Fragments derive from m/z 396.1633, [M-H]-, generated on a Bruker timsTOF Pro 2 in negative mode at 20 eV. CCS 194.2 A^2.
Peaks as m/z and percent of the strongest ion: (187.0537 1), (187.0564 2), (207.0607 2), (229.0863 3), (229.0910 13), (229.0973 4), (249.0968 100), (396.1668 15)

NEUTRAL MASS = 397.1714
PRECURSOR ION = C21H20F2N5O-
FRAGMENTS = 249.0968 C12H11F2N4-
FORMULA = C21H21F2N5O
RDBE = 13
GROUPS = urea; benzene ring; aryl fluoride
SMILES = O=C(NCCc1ccccc1)N1CCn2c(Cc3cccc(F)c3F)nnc2C1
NAME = 3-[(2,3-difluorophenyl)methyl]-N-(2-phenylethyl)-5H,6H,7H,8H-[1,2,4]triazolo[4,3-a]pyrazine-7-carboxamide
